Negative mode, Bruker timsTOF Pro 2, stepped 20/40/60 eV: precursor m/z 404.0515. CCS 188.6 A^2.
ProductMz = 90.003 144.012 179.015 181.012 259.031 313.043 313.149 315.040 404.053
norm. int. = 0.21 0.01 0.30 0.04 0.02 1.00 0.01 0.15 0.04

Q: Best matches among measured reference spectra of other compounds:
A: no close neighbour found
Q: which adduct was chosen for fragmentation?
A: [M-H]-
Q: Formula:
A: C15H20ClN3O4S2
Q: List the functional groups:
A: amide; sulfonamide; thioether; benzene ring; pyrrolidine; aryl chloride
Q: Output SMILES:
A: NC(=O)CSCCC(=O)Nc1ccc(Cl)c(S(=O)(=O)N2CCCC2)c1
